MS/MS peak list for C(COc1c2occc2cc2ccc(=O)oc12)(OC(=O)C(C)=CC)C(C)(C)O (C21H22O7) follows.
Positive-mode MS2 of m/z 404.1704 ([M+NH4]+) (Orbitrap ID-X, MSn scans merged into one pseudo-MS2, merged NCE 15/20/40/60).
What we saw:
<peaks>
- 55.0543;445 = C4H7+
- 83.0492;251 = C5H7O+
- 167.1070;259 = C10H15O2+
- 173.0237;389 = C10H5O3+
- 201.0185;331 = C11H5O4+
- 203.0342;224 = C11H7O4+
- 269.0812;1000 = C16H13O4+
- 369.1334;879 = C21H21O6+
</peaks>
